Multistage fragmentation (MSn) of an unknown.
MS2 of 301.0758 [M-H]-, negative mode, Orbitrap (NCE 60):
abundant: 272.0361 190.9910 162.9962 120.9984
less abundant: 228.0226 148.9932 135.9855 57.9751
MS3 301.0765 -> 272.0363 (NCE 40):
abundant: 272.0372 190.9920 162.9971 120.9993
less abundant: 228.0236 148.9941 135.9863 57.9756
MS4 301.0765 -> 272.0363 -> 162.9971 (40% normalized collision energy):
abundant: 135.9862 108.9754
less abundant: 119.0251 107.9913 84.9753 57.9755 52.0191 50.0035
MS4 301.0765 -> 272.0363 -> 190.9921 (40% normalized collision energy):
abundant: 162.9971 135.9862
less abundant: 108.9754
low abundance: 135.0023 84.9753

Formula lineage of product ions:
C14H13N4O2S- -(C2H5)-> C12H8N4O2S- -(C5H5N2O)-> C7H3N2OS-
C14H13N4O2S- -(C2H5)-> C12H8N4O2S- -(C4H5N2)-> C8H3N2O2S-
formula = C14H14N4O2S
smiles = CCOc1ccc2nc(NC(=O)c3ccnn3C)sc2c1
